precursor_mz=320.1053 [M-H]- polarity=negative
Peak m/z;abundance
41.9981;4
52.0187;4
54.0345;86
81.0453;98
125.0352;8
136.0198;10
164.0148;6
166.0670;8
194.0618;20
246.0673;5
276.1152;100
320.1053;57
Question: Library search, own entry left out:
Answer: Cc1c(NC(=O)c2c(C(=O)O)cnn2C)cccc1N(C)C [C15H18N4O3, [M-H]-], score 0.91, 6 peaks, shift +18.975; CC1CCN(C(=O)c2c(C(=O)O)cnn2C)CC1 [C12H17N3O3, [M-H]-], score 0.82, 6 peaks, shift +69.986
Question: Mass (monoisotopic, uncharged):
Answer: 321.1125
Question: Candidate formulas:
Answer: C15H16FN3O4 (+0.3 ppm), C13H18F3N3OS (+1.0 ppm), C15H22ClF2NS (-1.2 ppm), C12H17F2N3O5 (-3.3 ppm), C10H16F5N3O3 (+4.3 ppm); 27 CHNOPSFCl formulas within 5 ppm
Question: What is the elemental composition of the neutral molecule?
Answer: C15H16FN3O4
Question: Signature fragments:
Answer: 41.9981 = cyanate
Question: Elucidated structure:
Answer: COc1ccc(C(C)NC(=O)c2c(C(=O)O)cnn2C)cc1F
Question: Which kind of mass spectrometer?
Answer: Orbitrap ID-X
Question: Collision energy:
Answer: merged NCE 20/30/60
